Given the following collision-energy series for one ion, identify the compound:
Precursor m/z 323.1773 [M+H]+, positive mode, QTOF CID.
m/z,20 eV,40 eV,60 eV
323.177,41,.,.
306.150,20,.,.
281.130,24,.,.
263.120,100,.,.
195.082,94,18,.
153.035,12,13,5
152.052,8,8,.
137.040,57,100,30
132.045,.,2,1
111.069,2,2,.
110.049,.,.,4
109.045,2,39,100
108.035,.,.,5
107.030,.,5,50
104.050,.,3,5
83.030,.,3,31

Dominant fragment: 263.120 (C14H16FN2O2+) at low energy, 109.045 (C7H6F+) at high energy.
Formula	C17H23FN2O3
Smiles	CC(C)OCc1cc(C(=O)NC2CCC(=O)NC2C)ccc1F
